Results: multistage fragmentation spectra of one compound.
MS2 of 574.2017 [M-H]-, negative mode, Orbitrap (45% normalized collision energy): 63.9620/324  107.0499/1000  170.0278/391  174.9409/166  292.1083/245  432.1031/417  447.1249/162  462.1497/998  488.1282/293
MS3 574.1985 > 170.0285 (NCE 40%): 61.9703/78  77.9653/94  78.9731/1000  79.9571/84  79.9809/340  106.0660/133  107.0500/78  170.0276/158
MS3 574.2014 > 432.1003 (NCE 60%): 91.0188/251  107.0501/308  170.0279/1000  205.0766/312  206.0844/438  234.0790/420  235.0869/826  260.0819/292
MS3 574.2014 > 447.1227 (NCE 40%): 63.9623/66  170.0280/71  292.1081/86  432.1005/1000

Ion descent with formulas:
C31H32N3O6S- -(C24H24N2O4)-> C7H8NO2S-
1. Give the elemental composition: C31H33N3O6S
2. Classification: Benzenesulfonamides
3. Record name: zafirlukast
4. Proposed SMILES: COc1cc(C(=O)NS(=O)(=O)c2ccccc2C)ccc1Cc1cn(C)c2ccc(NC(=O)OC3CCCC3)cc12
